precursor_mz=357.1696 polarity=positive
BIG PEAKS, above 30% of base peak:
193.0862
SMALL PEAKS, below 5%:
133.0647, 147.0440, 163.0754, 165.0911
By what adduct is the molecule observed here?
[M+H-H2O]+
Monoisotopic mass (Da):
374.1729
Predicted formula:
C21H26O6
Major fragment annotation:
193.0862 C11H13O3+, 165.0911 C10H13O2+
Chemotaxonomic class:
Lignans, neolignans and related compounds
Natural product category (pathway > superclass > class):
Shikimates and Phenylpropanoids / Lignans / Neolignans
Substructures:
phenol; alcohol; methoxy; benzene ring
Give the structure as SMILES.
C=CCc1cc(OC)c(OC(C)C(O)c2ccc(O)c(OC)c2)c(OC)c1
Compound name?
Myrislignan
Q: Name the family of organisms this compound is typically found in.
Myristicaceae
Instrument:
Orbitrap ID-X
Collision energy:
NCE 20%
